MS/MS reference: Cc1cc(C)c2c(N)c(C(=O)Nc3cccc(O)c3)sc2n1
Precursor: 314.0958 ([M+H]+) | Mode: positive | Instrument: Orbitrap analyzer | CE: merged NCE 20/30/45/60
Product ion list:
**Major [above 30% of base peak]** 150.0370, 177.0479 [C9H9N2S+], 205.0428 [C10H9N2OS+], 314.0957 [C16H16N3O2S+]
**Moderate [5-30%]** 133.0758
**Minor [below 5%]** 123.0262, 175.0324 [C9H7N2S+]
